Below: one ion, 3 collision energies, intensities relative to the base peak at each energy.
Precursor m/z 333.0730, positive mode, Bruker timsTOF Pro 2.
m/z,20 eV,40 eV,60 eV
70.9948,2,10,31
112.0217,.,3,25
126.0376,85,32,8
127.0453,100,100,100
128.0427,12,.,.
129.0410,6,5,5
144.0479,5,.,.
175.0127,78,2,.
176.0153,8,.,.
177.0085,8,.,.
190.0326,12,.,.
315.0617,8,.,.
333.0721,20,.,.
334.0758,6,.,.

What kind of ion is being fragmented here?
[M+H]+
Which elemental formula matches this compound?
C16H16N2O2S2
Canonical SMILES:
CCc1nc(CS(=O)Cc2cc(-c3ccccc3)no2)cs1
